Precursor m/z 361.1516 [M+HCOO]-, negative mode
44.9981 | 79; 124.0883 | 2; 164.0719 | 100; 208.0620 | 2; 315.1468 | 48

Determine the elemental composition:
C16H20N4O3
Identify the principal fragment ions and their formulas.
315.1468 C16H19N4O3-; 164.0719 C9H10NO2-
Translate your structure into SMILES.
CCc1nn(C)cc1NC(=O)Nc1ccc2c(c1)OC(C)(C)O2
Which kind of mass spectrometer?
Orbitrap ID-X
Collision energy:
NCE 20
